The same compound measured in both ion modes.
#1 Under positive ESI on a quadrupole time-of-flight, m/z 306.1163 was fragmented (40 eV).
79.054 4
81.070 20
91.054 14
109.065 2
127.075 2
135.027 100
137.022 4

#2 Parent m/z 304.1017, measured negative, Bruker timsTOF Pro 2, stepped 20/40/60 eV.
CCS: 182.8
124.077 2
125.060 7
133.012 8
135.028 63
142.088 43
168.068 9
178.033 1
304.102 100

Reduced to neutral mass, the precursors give 305.1090 from 306.1163 as [M+H]+; 305.1090 from 304.1017 as [M-H]-.
{"formula": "C16H19NO3S", "fragments": "from the [M-H]- precursor, 168.068 C8H10NO3-, 142.088 C7H12NO2-, 135.028 C8H7S-, 133.012 C8H5S-, 125.060 C7H9O2-", "smiles": "O=C(O)C1CCC(NC(=O)C2CSc3ccccc32)CC1"}
